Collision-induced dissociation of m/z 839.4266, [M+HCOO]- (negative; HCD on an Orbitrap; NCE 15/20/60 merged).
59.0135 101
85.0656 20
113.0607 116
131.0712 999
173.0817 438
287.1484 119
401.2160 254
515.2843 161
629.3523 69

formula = C38H66O17
class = Carboxylic acids and derivatives / Hexacarboxylic acids and derivatives
groups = ester; alcohol
smiles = CCC(C)C(OC(C)=O)C(=O)OC(C(=O)OC(C(=O)OC(C(=O)OC(C(=O)OCC(O)C(O)C(O)C(O)CO)C(C)CC)C(C)CC)C(C)CC)C(C)CC
